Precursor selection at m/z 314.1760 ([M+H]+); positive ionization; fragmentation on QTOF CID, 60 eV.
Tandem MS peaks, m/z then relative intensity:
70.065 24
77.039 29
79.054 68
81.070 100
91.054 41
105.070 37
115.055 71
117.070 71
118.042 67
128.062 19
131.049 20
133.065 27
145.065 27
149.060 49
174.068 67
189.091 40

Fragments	174.068 C11H10O2+, 117.070 C9H9+, 115.055 C9H7+, 81.070 C6H9+, 79.054 C6H7+
Formula	C19H23NO3
Smiles	O=C(C1CC=CCC1)N1CCCC1c1cccc2c1OCCO2
Name	1-(cyclohex-3-ene-1-carbonyl)-2-(2,3-dihydro-1,4-benzodioxin-5-yl)pyrrolidine
